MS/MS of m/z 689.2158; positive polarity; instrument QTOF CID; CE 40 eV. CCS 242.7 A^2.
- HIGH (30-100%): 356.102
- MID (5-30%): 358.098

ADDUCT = [2M+Na]+
FORMULA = C14H18F3N3OS
PRECURSOR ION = C28H36F6N6NaO2S2+
